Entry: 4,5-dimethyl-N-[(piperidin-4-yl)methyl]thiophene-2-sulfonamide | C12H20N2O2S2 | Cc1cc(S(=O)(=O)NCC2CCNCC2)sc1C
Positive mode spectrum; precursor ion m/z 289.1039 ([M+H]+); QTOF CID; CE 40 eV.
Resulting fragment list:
67.0544 9
96.0810 13
98.0969 100
99.0267 17
111.0268 13
127.0216 39
174.9886 20
